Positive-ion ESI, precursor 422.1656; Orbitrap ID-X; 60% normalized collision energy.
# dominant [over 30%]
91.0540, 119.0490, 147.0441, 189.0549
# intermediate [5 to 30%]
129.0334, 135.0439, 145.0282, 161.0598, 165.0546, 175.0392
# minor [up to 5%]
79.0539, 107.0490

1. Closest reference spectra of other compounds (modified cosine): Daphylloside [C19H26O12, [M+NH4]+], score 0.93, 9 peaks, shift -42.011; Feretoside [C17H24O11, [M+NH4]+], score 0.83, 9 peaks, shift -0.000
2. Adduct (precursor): [M+NH4]+
3. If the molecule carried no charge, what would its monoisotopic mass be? 404.1319
4. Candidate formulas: C17H24O11 (-0.2 ppm), C22H20N4O2S (+2.7 ppm), C10H22ClFN8O6 (-4.2 ppm); 80 CHNOPSFCl formulas within 5 ppm
5. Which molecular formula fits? C17H24O11
6. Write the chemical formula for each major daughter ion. 189.0549 C11H9O3+; 147.0441 C9H7O2+; 119.0490 C8H7O+
7. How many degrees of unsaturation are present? 6
8. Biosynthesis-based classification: Terpenoids > Monoterpenoids > Iridoids monoterpenoids
9. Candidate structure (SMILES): COC(=O)C1=COC(OC2OC(CO)C(O)C(O)C2O)C2C(CO)=CCC12O
10. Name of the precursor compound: Theviridoside
